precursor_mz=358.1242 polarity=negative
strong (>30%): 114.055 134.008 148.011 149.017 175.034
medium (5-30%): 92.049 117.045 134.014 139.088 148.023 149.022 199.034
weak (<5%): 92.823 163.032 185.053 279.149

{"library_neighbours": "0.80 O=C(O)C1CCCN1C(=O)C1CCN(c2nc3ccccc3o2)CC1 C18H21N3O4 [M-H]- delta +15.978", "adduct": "[M-H]-", "neutral_mass": "359.1304", "formula": "C18H21N3O3S", "smiles": "O=C(O)C1CCCN1C(=O)C1CCN(c2nc3ccccc3s2)CC1", "instrument": "Bruker timsTOF Pro 2", "collision_energy": "60 eV", "ccs": "198.2"}
